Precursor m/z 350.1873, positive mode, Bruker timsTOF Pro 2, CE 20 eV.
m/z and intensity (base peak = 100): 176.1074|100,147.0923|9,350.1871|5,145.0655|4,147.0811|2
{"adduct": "[M+H]+", "formula": "C21H23N3O2", "groups": "secondary amine; benzene ring", "smiles": "c1ccc(CCc2noc(CNC3CCc4ccccc4OC3)n2)cc1"}
